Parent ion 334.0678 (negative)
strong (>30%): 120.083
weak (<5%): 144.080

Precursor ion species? [M-H]-. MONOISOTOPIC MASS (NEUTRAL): 335.0747. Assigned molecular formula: C17H18ClNO2S. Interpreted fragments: 120.083 C8H10N-. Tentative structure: Cc1cccc(C)c1NC(=O)CS(=O)Cc1cccc(Cl)c1. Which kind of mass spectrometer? Bruker timsTOF Pro 2. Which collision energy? 60 eV. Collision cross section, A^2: 179.0.
